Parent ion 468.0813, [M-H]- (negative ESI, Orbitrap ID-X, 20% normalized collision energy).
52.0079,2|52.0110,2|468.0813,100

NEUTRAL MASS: 469.0904
FORMULA: C22H19ClF3NO5
